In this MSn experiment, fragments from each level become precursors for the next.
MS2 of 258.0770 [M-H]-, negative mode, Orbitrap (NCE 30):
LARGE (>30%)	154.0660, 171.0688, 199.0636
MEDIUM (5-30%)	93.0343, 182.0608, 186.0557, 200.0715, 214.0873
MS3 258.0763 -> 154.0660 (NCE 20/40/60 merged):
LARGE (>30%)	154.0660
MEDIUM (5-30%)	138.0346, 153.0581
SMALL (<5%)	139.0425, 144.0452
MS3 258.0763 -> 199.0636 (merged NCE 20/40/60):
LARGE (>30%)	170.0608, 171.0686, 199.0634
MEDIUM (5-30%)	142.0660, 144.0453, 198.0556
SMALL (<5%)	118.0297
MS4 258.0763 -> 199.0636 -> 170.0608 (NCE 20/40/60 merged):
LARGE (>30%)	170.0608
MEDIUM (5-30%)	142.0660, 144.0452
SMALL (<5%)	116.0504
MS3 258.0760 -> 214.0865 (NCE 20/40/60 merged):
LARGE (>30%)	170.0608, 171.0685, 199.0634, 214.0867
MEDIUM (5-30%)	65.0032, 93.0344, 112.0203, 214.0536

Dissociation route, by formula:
C14H12NO4- -(C3H4O4)-> C11H8N-
C14H12NO4- -(C2H3O2)-> C12H9NO2- -(CHO)-> C11H8NO-
C14H12NO4- -(CO2)-> C13H12NO2-
Q: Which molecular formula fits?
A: C14H13NO4
Q: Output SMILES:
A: COc1ccc(C)cc1-n1cc(C(=O)O)ccc1=O
